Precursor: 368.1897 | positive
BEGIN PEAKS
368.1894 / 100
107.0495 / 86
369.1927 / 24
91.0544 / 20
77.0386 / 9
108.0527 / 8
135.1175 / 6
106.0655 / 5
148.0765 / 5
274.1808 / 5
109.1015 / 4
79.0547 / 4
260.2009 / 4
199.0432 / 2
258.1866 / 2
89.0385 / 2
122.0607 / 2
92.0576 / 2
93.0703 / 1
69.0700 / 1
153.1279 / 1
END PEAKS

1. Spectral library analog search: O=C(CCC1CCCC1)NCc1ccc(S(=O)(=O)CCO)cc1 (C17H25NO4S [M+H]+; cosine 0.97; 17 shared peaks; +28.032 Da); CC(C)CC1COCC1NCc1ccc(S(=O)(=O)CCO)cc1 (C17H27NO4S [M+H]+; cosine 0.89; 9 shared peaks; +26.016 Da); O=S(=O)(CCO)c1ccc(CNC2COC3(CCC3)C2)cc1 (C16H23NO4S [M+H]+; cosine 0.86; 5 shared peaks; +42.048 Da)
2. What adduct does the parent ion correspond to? [M+H]+
3. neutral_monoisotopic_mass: 367.1817
4. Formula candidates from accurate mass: C19H29NO4S (+1.9 ppm), C14H24F3N5O3 (-1.9 ppm), C17H31F2NOS2 (+2.5 ppm), C21H31Cl2N (-2.5 ppm), C10H26N9O4P (-5.8 ppm); 48 CHNOPSFCl formulas within 10 ppm
5. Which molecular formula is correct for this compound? C19H29NO4S
6. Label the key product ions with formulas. 107.0495 C7H7O+, 91.0544 C7H7+, 77.0386 C6H5+
7. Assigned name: 3-cyclohexyl-N-{[4-(2-hydroxyethanesulfonyl)phenyl]methyl}butanamide
8. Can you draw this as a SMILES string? CC(CC(=O)NCc1ccc(S(=O)(=O)CCO)cc1)C1CCCCC1
9. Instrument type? Bruker timsTOF Pro 2
10. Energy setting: stepped 20/40/60 eV
11. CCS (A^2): 197.5
